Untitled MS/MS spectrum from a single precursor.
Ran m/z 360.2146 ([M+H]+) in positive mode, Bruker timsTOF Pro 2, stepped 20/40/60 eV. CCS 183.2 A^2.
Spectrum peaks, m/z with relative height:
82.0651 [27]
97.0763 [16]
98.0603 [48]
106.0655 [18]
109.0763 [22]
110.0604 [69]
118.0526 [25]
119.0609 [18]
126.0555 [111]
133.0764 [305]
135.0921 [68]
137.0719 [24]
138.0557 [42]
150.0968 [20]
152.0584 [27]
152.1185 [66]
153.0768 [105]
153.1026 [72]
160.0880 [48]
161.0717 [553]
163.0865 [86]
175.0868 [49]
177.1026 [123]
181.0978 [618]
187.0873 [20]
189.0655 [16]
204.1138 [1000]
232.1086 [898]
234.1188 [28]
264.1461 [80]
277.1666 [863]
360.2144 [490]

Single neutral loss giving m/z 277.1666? C3H5N3
Q: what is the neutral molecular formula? C17H25N7O2
Unsaturation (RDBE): 9
Which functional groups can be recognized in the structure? amide, lactam, pyrazole
Predicted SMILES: CCN1C(=O)CC(C(=O)NCCn2cnnc2C)C1c1cnn(C)c1C
